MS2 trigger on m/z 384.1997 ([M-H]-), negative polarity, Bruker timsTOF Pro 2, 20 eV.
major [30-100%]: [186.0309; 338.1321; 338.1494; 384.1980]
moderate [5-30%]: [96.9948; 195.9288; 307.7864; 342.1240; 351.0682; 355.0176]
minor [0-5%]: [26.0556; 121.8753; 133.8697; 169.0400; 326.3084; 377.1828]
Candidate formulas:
C18H26F3N5O (-5.1 ppm), C13H32N5O6P (-5.3 ppm), C14H32ClN5O5 (-5.8 ppm); 55 CHNOPSFCl formulas within 10 ppm
Best-fit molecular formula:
C18H26F3N5O
Which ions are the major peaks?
338.1321 C16H17F3N4O-
Write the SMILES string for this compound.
CC(C)CN(CC(C)(C)C)C(=O)NCc1nnc2ccc(C(F)(F)F)cn12
